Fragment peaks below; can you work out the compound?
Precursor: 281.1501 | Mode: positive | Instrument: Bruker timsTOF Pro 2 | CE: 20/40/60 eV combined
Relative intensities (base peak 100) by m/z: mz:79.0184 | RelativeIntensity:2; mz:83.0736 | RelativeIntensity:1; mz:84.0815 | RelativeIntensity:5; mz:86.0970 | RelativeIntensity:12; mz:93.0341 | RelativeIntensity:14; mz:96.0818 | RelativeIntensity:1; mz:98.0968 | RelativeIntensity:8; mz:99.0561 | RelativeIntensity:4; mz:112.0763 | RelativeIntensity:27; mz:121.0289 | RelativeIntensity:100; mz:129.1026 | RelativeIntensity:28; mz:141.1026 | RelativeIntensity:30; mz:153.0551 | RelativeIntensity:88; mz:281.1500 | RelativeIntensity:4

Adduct [M+H]+ -> M = 281.1501 - 1.0073 = 280.1428 Da
18 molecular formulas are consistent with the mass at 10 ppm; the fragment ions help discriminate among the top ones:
C14H20N2O4 +1.8 ppm, 100%
C12H22F2N2OS +2.6 ppm, 63%
C9H21ClN6O2 +4.9 ppm, 63%
C14H20N2O4 was retained as the molecular formula: +1.8 ppm, RDBE 6, best fragment agreement.
Fragment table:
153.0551 C8H9O3+, loss of C6H12N2O
141.1026 C7H13N2O+, loss of C7H8O3
129.1026 C6H13N2O+, loss of C8H8O3
121.0289 C7H5O2+, loss of C7H16N2O2
112.0763 C6H10NO+, loss of C8H11NO3
Here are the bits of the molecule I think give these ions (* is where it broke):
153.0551 *Cc1cc(C(=O)OC)c(C)o1
141.1026 *CNC(=O)N(C)CC(=C)C
129.1026 *NC(=O)N(C)CC(=C)C
121.0289 *Cc1cc(C(*)=O)c(C)o1
Assigned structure C=C(C)CN(C)C(=O)NCc1cc(C(=O)OC)c(C)o1; molecular formula C14H20N2O4.
